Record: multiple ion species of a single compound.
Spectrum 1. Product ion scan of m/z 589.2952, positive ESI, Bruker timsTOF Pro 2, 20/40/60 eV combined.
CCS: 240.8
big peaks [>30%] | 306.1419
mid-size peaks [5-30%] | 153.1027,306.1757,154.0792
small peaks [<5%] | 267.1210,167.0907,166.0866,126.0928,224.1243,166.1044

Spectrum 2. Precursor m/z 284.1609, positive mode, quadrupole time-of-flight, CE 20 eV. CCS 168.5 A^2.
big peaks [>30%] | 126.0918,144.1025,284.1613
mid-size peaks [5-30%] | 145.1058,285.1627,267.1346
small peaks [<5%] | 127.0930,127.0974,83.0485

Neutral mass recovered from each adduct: 283.1530 from 589.2952 as [2M+Na]+, 283.1536 from 284.1609 as [M+H]+.
Formula: C13H21N3O4
Fragments: from the [2M+Na]+ precursor, 306.1419 C13H21N3NaO4+, 153.1027 C8H13N2O+
Name: 2-(1-{[(1r,3r)-3-carbamoylcyclobutyl]carbamoyl}piperidin-3-yl)acetic acid
Smiles: NC(=O)C1CC(NC(=O)N2CCCC(CC(=O)O)C2)C1
